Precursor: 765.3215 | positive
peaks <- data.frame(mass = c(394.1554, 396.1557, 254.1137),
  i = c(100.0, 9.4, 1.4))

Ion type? [2M+Na]+. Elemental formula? C20H25N3O2S. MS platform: Bruker timsTOF Pro 2. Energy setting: stepped 20/40/60 eV. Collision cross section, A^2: 281.2.
